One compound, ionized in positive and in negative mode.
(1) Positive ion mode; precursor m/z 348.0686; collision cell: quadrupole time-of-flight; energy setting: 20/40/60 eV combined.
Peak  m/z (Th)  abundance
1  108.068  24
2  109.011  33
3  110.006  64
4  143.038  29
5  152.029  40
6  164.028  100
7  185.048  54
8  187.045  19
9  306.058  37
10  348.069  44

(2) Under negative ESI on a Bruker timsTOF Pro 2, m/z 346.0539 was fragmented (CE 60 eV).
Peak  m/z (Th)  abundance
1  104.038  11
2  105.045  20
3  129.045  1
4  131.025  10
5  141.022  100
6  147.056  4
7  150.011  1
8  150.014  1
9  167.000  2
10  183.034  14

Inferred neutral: 347.0613 from 348.0686 as [M+H]+; 347.0612 from 346.0539 as [M-H]-
- Candidate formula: C15H14ClN5OS
- For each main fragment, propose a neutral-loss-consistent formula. from the [M-H]- precursor, 183.034 C8H8ClN2O-, 141.022 C6H6ClN2-, 131.025 C7H3N2O-, 105.045 C6H5N2-, 104.038 C6H4N2-
- Give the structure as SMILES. N(C(C)=O)c1ccc(Cl)c(NCc2nc(-c3cccs3)n[nH]2)c1
